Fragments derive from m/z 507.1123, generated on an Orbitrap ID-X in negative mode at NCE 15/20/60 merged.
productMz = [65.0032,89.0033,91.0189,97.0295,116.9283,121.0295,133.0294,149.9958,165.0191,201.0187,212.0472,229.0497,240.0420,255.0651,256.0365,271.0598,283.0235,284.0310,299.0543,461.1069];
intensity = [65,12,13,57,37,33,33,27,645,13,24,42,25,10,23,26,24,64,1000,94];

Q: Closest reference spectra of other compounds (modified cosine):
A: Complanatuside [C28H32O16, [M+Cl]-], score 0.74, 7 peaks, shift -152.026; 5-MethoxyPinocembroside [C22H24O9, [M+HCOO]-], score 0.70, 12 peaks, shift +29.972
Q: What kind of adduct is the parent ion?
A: [M+HCOO]-
Q: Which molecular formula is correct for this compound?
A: C22H22O11
Q: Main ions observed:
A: 461.1069 C22H21O11-, 299.0543 C16H11O6-, 284.0310 C15H8O6-, 165.0191 C8H5O4-, 133.0294 C8H5O2-, 121.0295 C7H5O2-, 97.0295 C5H5O2-, 65.0032 C4HO-
Q: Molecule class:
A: O-methylated isoflavonoids
Q: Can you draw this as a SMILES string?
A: COc1cc(O)c2c(=O)c(-c3ccc(O)cc3OC3OC(CO)C(O)C(O)C3O)coc2c1
